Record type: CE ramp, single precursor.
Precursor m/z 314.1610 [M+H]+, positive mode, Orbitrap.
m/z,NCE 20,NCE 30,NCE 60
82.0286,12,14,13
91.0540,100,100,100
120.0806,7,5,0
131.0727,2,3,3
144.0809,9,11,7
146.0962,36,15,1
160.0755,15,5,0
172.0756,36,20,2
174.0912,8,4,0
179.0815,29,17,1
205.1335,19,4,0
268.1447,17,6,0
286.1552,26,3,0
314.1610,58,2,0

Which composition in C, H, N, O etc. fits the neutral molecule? C16H19N5O2
Enter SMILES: Cn1cc(C(=O)NCC2CC(=O)N(Cc3ccccc3)C2)nn1
